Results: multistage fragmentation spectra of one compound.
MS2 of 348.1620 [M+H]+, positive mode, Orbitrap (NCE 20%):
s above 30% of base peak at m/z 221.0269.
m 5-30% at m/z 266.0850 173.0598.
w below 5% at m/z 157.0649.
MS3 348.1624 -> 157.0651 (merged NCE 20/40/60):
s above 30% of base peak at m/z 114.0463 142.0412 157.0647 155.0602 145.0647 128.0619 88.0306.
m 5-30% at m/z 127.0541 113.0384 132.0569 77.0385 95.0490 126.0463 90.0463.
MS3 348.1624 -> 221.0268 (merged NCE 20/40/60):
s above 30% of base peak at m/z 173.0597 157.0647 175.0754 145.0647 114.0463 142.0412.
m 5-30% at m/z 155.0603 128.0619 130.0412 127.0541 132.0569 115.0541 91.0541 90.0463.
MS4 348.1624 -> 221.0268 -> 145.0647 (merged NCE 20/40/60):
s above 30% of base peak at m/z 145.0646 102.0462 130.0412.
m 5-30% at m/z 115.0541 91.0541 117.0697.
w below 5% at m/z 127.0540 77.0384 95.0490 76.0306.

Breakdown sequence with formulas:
C19H26NO3S+ -(C8H17NO2S)-> C11H9O+
C19H26NO3S+ -(C8H17N)-> C11H9O3S+ -(CO2S)-> C10H9O+
FORMULA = C19H25NO3S
SMILES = c1(S(=O)(=O)N(CC)C2CCCCC2)ccc(OC)c2ccccc12
NAME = N-cyclohexyl-N-ethyl-4-methoxynaphthalene-1-sulfonamide
